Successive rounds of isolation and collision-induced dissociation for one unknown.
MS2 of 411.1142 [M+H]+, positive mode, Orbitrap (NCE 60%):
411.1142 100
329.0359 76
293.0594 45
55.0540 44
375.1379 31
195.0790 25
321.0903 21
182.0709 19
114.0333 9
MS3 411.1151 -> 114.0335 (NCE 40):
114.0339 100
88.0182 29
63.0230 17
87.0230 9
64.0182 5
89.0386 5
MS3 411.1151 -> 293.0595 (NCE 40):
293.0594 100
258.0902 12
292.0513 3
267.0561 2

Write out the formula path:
C22H21Cl2N4+ -(C6H11Cl)-> C16H10ClN4+
Formula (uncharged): C22H20Cl2N4. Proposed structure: Clc1ccc(Nc2nc3ccccc3c3nc(C4CCCCC4)[nH]c23)cc1Cl.
